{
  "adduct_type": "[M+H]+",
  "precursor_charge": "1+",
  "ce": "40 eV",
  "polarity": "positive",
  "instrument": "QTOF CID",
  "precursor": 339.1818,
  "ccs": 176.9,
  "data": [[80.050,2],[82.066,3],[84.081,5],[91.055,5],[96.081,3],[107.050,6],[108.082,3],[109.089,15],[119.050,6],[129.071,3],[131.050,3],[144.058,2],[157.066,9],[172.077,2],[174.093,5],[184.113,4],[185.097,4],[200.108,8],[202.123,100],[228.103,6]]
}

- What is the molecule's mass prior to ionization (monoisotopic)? 338.1743
- Which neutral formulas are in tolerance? C19H22N4O2 (+0.7 ppm), C19H30OS2 (+2.1 ppm), C17H27N2O3P (-4.2 ppm), C16H28F2O3S (+5.3 ppm), C12H27N4O5P (+7.7 ppm); 38 CHNOPSFCl formulas within 10 ppm
- What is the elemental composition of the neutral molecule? C19H22N4O2
- Do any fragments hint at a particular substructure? 91.055 = benzyl/tropylium, 84.081 = tetrahydropyridinium (piperidine type)
- Which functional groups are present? urea; benzene ring; piperidine; pyrazole
- Molecular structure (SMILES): O=C(NCCc1cn[nH]c1)N1CCCC2(C=Cc3ccccc3O2)C1
